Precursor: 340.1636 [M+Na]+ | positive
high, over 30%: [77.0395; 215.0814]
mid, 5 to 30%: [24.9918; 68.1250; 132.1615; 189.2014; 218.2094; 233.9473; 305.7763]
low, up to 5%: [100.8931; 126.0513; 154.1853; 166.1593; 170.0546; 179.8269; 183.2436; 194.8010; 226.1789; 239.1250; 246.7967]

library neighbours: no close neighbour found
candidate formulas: C17H23N3O3 (+1.4 ppm), C15H25F2N3S (+2.1 ppm), C17H26ClF2N (+6.9 ppm); 22 CHNOPSFCl formulas within 10 ppm
formula: C17H23N3O3
precursor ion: C17H23N3NaO3+
smiles: Cc1cccc(OCCN2CCOC(C)C2c2nc(C)no2)c1
instrument: Bruker timsTOF Pro 2
collision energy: 60 eV
ccs: 237.8
